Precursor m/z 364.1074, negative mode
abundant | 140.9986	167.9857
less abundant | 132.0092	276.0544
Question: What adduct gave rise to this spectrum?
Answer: [M-H]-
Question: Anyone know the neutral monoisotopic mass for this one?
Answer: 365.1142
Question: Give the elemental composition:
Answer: C17H20ClN3O4
Question: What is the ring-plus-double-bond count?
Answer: 9
Question: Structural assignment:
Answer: c1(C(=O)Nc2ccc(OCC(=O)O)c(Cl)c2)ccnn1C(CC)CC
Question: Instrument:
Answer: Bruker timsTOF Pro 2
Question: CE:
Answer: 60 eV
Question: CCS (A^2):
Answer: 189.5
